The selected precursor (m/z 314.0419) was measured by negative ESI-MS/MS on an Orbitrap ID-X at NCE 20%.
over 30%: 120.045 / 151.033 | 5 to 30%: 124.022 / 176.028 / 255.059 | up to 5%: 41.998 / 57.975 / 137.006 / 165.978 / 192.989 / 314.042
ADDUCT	[M-H]-
CANDIDATE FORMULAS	C14H9N3O6 (+0.1 ppm), C15H13N3OS2 (-2.6 ppm), C17H8F3NO2 (-4.9 ppm); 38 CHNOPSFCl formulas within 5 ppm
FORMULA	C15H13N3OS2
FRAGMENTS	192.989 C8H5N2S2-, 151.033 C7H7N2S-, 124.022 C6H6NS-, 120.045 C7H6NO-, 57.975 CNS-
RDBE	11
GROUPS	amide; nitrile; benzene ring; thiophene
SMILES	c1(C)c(C)sc(NC(=S)NC(=O)c2ccccc2)c1C#N
